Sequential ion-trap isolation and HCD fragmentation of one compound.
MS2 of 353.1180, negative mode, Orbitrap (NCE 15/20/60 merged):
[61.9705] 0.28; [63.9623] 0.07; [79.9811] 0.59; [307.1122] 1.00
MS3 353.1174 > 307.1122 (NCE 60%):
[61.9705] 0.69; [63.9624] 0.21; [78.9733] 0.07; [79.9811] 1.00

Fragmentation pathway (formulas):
C16H21N2O5S- -(CH2O2)-> C15H19N2O3S-
Adduct	[M+HCOO]-
Formula	C15H20N2O3S
Smiles	Cc1cccc(C2(C(=O)N3CCC(S(N)(=O)=O)C3)CC2)c1
